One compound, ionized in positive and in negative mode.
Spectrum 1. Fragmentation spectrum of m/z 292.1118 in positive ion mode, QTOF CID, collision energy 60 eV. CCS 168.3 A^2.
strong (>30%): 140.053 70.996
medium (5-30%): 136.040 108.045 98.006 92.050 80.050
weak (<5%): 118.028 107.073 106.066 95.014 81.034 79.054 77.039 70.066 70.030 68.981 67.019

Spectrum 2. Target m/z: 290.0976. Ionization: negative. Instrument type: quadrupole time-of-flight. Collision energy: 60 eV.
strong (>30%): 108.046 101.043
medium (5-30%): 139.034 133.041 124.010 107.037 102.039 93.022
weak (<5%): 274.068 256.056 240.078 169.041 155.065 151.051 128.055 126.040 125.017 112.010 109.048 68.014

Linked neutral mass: 291.1045 from 292.1118 as [M+H]+; 291.1049 from 290.0976 as [M-H]-
What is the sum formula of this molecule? C14H17N3O2S. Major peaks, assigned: from the [M+H]+ precursor, 140.053 C7H10NS+, 136.040 C7H6NO2+, 108.045 C6H6NO+, 92.050 C6H6N+, 80.050 C5H6N+. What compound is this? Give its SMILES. c1[nH]c(C)cc(=O)c1C(=O)NCc1csc(C(C)C)n1. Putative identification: 6-methyl-4-oxo-N-{[2-(propan-2-yl)-1,3-thiazol-4-yl]methyl}-1,4-dihydropyridine-3-carboxamide.
